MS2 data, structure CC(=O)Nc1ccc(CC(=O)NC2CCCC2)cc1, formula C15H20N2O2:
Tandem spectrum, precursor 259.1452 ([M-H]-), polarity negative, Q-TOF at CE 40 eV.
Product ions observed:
132.0455; 53 <C8H6NO->
147.0697; 100 <C9H9NO->
175.0518; 4 <C9H7N2O2->
217.1347; 38 <C13H17N2O->
259.1450; 15 <C15H19N2O2->
Ion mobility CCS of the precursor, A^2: 169.2
